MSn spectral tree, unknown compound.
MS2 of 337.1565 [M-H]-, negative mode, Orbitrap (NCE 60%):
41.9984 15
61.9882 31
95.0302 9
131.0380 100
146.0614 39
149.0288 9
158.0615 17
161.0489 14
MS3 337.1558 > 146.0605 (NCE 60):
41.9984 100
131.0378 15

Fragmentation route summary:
C20H21N2O3- -(C11H13NO2)-> C9H8NO-
formula: C20H22N2O3
smiles: CNC(=O)c1cccc(CCNC(=O)c2cccc3c2CCOC3)c1
